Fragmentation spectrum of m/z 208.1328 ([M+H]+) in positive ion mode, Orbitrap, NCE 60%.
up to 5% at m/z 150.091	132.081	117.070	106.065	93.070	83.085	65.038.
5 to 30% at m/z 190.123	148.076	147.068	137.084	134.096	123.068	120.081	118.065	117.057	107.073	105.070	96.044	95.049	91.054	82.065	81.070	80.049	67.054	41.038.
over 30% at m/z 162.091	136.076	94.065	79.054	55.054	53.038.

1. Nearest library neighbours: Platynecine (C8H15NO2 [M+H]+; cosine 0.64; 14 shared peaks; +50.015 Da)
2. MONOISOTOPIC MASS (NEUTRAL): 207.1259
3. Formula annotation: C12H17NO2
4. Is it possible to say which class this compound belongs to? Hydropyridines
5. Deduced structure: Cc1cc(C2CCCCC2)n(O)c(=O)c1
6. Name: Ciclopirox
